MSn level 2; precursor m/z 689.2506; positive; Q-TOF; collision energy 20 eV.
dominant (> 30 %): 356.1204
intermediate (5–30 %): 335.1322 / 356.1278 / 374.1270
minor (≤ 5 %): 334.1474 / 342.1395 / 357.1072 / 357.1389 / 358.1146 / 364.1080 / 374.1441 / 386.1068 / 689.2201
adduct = [2M+Na]+
formula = C17H20FN3OS
